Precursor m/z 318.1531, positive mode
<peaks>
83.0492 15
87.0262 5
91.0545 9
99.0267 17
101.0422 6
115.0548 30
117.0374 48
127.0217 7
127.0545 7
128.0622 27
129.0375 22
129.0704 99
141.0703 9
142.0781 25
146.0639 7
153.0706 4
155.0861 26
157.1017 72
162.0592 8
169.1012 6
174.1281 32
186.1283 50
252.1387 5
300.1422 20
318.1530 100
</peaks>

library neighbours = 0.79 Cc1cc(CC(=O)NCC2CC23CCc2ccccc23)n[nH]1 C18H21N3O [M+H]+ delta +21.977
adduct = [M+H]+
neutral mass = 317.1449
formula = C18H23NO2S
name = N-({1H,1aH,2H,3H,7bH-cyclopropa[a]naphthalen-1-yl}methyl)-4-hydroxythiane-4-carboxamide
smiles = C1CC(O)(C(=O)NCC2C3CCc4ccccc4C32)CCS1
instrument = Bruker timsTOF Pro 2
collision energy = stepped 20/40/60 eV
ccs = 173.4
